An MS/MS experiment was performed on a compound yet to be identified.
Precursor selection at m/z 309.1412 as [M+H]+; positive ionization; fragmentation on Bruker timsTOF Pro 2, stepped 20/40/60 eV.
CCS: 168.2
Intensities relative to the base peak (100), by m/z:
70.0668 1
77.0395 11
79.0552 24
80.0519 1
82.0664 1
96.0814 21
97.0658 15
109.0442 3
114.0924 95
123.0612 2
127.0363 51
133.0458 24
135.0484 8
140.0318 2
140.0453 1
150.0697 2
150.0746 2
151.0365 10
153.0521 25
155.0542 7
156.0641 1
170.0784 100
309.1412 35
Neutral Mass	308.1336
Precursor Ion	C16H19F2N2O2+
Fragments	170.0784 C9H10F2N+; 153.0521 C9H7F2+; 151.0365 C9H5F2+; 135.0484 C8H6FN+; 127.0363 C7H5F2+; 114.0924 C6H12NO+; 97.0658 C6H9O+; 96.0814 C6H10N+
Diagnostic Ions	109.0442 = fluorobenzyl
Formula	C16H18F2N2O2
Rdbe	8
Groups	urea; benzene ring; aryl fluoride
Smiles	O=C(NC1CC2CCC1O2)NC1CC1c1ccc(F)cc1F
